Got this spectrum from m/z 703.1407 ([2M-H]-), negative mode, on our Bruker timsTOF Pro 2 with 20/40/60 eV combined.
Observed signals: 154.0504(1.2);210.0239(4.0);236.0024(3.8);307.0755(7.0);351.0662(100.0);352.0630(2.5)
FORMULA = C15H14ClFN4O3
SMILES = Cc1c(C(=O)N(CC(=O)O)C2CC2)nnn1-c1ccc(F)c(Cl)c1
